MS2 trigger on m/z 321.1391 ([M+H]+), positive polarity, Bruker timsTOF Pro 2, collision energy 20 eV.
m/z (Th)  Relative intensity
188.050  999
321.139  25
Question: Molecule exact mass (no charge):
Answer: 320.1307
Question: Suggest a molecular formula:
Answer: C15H20N4O2S
Question: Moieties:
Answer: sulfonamide; benzene ring; pyrazole
Question: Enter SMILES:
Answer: C(CN(C)S(=O)(=O)N1CCc2ccccc2C1)n1cccn1
